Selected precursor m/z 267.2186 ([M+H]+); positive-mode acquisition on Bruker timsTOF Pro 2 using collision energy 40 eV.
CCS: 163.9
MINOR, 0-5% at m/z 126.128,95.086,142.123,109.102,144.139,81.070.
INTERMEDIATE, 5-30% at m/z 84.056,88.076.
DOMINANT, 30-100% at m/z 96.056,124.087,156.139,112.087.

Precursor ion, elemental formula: C14H27N4O+. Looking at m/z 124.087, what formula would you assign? C6H10N3+. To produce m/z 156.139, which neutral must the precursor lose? C5H9N3. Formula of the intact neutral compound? C14H26N4O. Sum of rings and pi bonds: 4. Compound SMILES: n1nc(C)c(CN2CC(C)(C)CCC2CO)n1CC.
